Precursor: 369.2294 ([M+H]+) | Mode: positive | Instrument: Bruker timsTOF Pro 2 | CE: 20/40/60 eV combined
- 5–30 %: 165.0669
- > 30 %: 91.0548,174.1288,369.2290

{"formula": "C21H28N4O2", "smiles": "c1ccccc1CN1CCC(N(C)C(=O)c2nn3c(c2C)OCCC3)CC1"}
